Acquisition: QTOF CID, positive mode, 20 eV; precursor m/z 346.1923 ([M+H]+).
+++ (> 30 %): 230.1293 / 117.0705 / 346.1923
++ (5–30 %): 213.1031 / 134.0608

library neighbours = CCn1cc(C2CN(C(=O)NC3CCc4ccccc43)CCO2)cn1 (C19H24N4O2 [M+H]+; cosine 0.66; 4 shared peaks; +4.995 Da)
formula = C22H23N3O
precursor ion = C22H24N3O+
smiles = Cc1cc(C)n(Cc2cccc(C(=O)NC3CCc4ccccc43)c2)n1
